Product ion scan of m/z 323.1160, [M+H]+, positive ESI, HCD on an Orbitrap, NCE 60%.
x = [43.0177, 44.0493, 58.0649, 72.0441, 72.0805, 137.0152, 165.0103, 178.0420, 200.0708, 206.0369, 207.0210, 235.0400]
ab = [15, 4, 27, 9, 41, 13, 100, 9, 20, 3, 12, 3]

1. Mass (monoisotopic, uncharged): 322.1084
2. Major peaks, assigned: 207.0210 C11H8ClO2+; 200.0708 C12H10NO2+; 165.0103 C9H6ClO+; 137.0152 C8H6Cl+; 72.0805 C4H10N+; 72.0441 C3H6NO+; 58.0649 C3H8N+; 43.0177 C2H3O+
3. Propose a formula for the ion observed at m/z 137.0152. C8H6Cl+
4. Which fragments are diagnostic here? 58.0649 = dimethyliminium
5. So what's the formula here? C16H19ClN2O3
6. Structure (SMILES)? CC(=O)C1=C(O)C(=O)N(CCN(C)C)C1c1ccc(Cl)cc1
